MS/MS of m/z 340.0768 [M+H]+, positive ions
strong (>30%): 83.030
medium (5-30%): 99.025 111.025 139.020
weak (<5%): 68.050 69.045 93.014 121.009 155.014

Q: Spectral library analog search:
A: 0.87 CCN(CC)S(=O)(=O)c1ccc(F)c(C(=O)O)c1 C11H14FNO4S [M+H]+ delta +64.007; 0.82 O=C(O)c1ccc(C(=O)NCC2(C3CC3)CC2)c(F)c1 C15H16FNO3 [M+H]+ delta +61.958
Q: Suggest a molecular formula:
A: C14H14FN3O4S
Q: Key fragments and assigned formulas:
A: 139.020 C7H4FO2+; 111.025 C6H4FO+; 69.045 C3H5N2+; 68.050 C4H6N+
Q: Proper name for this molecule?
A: 4-fluoro-3-{[3-(1H-pyrazol-1-yl)pyrrolidin-1-yl]sulfonyl}benzoic acid
Q: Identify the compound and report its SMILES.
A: O=C(O)c1ccc(F)c(S(=O)(=O)N2CCC(n3cccn3)C2)c1
Q: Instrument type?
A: Bruker timsTOF Pro 2
Q: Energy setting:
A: 60 eV
Q: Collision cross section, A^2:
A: 173.1
